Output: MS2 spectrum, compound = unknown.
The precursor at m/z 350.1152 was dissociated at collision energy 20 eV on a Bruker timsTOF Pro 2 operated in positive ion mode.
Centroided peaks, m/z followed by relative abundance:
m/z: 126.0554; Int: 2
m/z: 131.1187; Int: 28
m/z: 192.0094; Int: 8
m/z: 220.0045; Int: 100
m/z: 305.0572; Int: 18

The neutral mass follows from [M+H]+ as 350.1152 - 1.0073 = 349.1079 Da.
Candidates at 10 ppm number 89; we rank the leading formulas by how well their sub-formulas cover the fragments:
C16H16FN3O5 +1.5 ppm, 100%
C13H21Cl2N5O2 +2.0 ppm, 100%
C14H18F3N3O2S +2.1 ppm, 100%
C19H15N3O4 +4.8 ppm, 100%
In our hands C14H18F3N3O2S and C19H15N3O4 covered the product ions equally; we went with C14H18F3N3O2S (+2.1 ppm, RDBE 6).
Peak-by-peak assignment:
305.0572 C12H12F3N2O2S+, loss of dimethylamine or ethylamine (C2H7N)
220.0045 C8H5F3NOS+, loss of C6H14N2O
192.0094 C7H5F3NS+, loss of C7H14N2O2
131.1187 C6H15N2O+, loss of C8H4F3NOS
Give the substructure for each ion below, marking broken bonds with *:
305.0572 *C(=O)CN(CC)C(=O)CSc1ccc(C(F)(F)F)cn1
220.0045 *C(=O)CSc1ccc(C(F)(F)F)cn1
192.0094 *CSc1ccc(C(F)(F)F)cn1
131.1187 *N(CC)CC(=O)NCC
Compound: N-ethyl-2-(N-ethyl-2-{[5-(trifluoromethyl)pyridin-2-yl]sulfanyl}acetamido)acetamide. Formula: C14H18F3N3O2S. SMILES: CCNC(=O)CN(CC)C(=O)CSc1ccc(C(F)(F)F)cn1.
